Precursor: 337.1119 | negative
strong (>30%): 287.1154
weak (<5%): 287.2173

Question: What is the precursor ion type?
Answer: [M-H]-
Question: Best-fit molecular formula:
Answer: C15H16F2N4O3
Question: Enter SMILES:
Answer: O(C)c1ccc(C(=O)NC2CCc3ncnn3C2)c(OC(F)F)c1
Question: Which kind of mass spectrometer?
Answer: Bruker timsTOF Pro 2
Question: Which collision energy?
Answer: 20 eV
Question: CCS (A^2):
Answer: 176.7
